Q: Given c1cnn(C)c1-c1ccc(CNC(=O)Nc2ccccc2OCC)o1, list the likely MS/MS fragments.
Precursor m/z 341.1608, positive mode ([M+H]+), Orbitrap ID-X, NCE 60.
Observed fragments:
- Tall, >30%: 204.0770 [C10H10N3O2+],161.0710 [C9H9N2O+]
- Medium, 5-30%: 178.0977 [C9H12N3O+],162.0788 [C9H10N2O+],149.0709 [C8H9N2O+],148.0632 [C8H8N2O+],147.0553 [C8H7N2O+],134.0600 [C8H8NO+],133.0760 [C8H9N2+],120.0682 [C7H8N2+],109.0396 [C5H5N2O+],106.0651 [C7H8N+]
